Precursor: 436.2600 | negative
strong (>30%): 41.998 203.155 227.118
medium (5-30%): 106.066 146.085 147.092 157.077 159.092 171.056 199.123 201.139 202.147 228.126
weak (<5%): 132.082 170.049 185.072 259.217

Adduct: [M-H]-. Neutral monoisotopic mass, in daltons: 437.2678. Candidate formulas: C22H39F3NO2P (+0.5 ppm), C26H35N3O3 (-1.3 ppm), C21H35F4N3O2 (+1.7 ppm), C21H44ClN3S2 (+1.7 ppm); 29 CHNOPSFCl formulas within 5 ppm. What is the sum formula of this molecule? C26H35N3O3. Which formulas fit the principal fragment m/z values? 227.118 C14H15N2O-; 203.155 C13H19N2-; 202.147 C13H18N2-; 201.139 C13H17N2-; 199.123 C13H15N2-; 171.056 C10H7N2O-; 106.066 C7H8N-; 41.998 CNO-. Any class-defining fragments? 41.998 = cyanate. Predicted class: Benzene and substituted derivatives / N-phenylureas. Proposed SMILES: Cc1ccc(NC(=O)Nc2cc(C3CC3C(=O)O)ccc2N(CC(C)C)CC(C)C)cc1. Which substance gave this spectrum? IDO-IN-4. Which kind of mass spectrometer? Orbitrap ID-X. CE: NCE 60%.
